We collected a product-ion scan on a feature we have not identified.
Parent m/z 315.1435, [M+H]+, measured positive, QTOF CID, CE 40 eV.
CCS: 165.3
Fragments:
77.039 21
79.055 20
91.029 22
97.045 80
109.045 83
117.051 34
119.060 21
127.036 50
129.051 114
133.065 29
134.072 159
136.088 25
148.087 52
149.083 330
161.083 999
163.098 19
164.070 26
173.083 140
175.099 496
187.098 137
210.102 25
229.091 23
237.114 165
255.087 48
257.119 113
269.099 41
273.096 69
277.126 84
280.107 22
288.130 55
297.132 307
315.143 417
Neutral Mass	314.1354
Fragments	297.132 C14H16F3N4+, 277.126 C14H15F2N4+, 273.096 C11H12F3N4O+, 257.119 C14H14FN4+, 187.098 C10H11N4+, 149.083 C7H9N4+, 134.072 C7H8N3+, 129.051 C7H7F2+
Neutral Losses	H2O (water) to 297.132
Formula	C14H17F3N4O
Smiles	Cc1nnc(N2CCCC(O)(C(F)(F)F)CC2)c(C#N)c1C
